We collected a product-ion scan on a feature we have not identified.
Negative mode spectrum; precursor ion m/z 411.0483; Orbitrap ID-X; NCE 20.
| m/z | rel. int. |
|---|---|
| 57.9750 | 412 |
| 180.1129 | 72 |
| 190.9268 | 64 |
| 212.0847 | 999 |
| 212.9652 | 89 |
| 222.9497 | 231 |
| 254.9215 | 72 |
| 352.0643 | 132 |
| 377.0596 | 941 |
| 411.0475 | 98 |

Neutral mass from [M-H]-: 411.0483 + 1.0073 = 412.0556 Da.
Elemental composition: C16H21BrN4O2S, -3.1 ppm, RDBE 8.
Going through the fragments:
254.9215 C8H4BrN2OS-, loss of C8H16N2O
212.0847 C9H14N3OS-, loss of C7H6BrNO
57.9750 CNS-, loss of C15H20BrN3O2
Matched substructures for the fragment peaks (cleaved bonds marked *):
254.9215 *NC(=S)NC(=O)c1ccc(Br)cc1
212.0847 *C(=S)NNC(=O)CCN1CCCCC1
Final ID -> O=C(CCN1CCCCC1)NNC(=S)NC(=O)c1ccc(Br)cc1 | C16H21BrN4O2S
